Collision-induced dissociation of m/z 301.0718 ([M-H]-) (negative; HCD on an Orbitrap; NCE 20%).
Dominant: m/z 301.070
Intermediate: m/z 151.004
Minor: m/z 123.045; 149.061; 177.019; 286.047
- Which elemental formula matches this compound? C16H14O6
- Formula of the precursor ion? C16H13O6-
- Determine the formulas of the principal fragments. 151.004 C7H3O4-
- Chemotaxonomic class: Phenylpropanoids and polyketides > Flavonoids > O-methylated flavonoids
- Functional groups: ketone; phenol; methoxy; benzene ring
- What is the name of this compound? Homoeriodictyol
- Proposed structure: COc1cc(C2CC(=O)c3c(O)cc(O)cc3O2)ccc1O
- What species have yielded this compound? Eriodictyon californicum, Viscum angulatum, Tanacetum sibiricum, Eriodictyon angustifolium and 7 more
